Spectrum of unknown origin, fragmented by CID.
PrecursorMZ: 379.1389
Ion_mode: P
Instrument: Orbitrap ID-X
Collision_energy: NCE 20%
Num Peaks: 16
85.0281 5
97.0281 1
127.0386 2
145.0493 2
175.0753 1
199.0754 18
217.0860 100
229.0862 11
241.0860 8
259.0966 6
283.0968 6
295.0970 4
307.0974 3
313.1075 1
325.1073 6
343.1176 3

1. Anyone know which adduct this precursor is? [M+H]+
2. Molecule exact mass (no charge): 378.1315
3. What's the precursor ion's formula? C19H23O8+
4. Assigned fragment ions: 229.0862 C14H13O3+, 217.0860 C13H13O3+, 199.0754 C13H11O2+
5. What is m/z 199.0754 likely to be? C13H11O2+
6. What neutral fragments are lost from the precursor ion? C6H10O5 (an anhydrohexose) to 217.0860; C6H12O6 (a hexose) to 199.0754
7. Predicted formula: C19H22O8
8. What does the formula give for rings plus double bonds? 9
9. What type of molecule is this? Carbohydrates and carbohydrate conjugates
10. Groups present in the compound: ketone, phenol, alcohol, glycoside, benzene ring
11. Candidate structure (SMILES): CC(=O)c1c(C)cc2cccc(O)c2c1OC1OC(CO)C(O)C(O)C1O
